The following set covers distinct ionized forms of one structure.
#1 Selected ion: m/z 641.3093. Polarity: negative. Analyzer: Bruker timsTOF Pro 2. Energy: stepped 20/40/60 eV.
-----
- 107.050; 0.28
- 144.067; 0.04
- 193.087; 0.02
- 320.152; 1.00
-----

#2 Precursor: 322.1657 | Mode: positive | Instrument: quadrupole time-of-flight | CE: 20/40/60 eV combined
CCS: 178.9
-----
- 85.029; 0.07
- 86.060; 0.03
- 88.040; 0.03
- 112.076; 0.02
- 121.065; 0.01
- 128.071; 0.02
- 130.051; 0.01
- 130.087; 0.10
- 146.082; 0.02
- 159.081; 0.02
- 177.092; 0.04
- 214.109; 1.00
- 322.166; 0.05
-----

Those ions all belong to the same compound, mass 321.1583 from 641.3093 as [2M-H]-, 321.1584 from 322.1657 as [M+H]+.
{"formula": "C17H23NO5", "fragments": "from the [2M-H]- precursor, 320.152 C17H22NO5-, 144.067 C6H10NO3-, 107.050 C7H7O-", "smiles": "Cc1ccccc1OCCCC(=O)N1CCOC(CC(=O)O)C1"}
